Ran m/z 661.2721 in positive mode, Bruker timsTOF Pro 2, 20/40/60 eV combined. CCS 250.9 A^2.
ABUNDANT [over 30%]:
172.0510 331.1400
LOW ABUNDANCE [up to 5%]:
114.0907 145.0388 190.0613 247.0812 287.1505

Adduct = [2M+H]+
Neutral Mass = 330.1328
Formula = C16H18N4O4
Rdbe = 10
Groups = carboxylic acid, amide, benzene ring
Smiles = O=C(O)CN(C(=O)c1ccc(-n2cncn2)cc1)C1CCOCC1
